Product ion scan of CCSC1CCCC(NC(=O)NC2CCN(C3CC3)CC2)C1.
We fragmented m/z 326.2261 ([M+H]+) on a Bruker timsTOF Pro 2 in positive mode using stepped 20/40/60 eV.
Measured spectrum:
MINOR: 72.0809 [C4H10N+] 79.0545 [C6H7+] 84.0809 [C5H10N+] 125.0719 [C6H9N2O+] 143.0894 [C8H15S+] | MODERATE: 70.0654 [C4H8N+] 81.0701 [C6H9+] 82.0674 96.0811 [C6H10N+] 122.0969 [C8H12N+] 141.1391 [C8H17N2+] 160.1159 [C8H18NS+] | MAJOR: 124.1125 [C8H14N+] 167.1185 [C9H15N2O+] 326.2268 [C17H32N3OS+]
